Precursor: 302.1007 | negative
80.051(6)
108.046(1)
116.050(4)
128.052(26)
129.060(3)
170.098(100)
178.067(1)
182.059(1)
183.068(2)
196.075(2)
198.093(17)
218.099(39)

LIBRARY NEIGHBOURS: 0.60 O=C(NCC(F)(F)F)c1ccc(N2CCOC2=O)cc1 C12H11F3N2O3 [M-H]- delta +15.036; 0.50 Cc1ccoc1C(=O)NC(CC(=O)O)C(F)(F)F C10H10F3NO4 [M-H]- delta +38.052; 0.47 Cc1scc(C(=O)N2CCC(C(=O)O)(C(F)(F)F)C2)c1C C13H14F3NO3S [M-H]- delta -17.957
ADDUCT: [M-H]-
NEUTRAL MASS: 303.1082
FORMULA: C14H16F3NO3
PRECURSOR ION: C14H15F3NO3-
RDBE: 6
SMILES: CC(C)(CC(F)(F)F)C(=O)Nc1cccc(CC(=O)O)c1
INSTRUMENT: Bruker timsTOF Pro 2
COLLISION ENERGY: 40 eV
CCS: 166.5
